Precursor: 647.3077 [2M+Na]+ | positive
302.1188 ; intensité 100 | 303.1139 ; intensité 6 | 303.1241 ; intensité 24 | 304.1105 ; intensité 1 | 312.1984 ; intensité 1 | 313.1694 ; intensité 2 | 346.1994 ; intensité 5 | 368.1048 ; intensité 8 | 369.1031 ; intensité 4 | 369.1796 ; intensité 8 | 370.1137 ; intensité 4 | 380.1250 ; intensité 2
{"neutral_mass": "312.1586", "formula": "C17H20N4O2", "instrument": "Bruker timsTOF Pro 2", "collision_energy": "20 eV", "ccs": "244.4"}
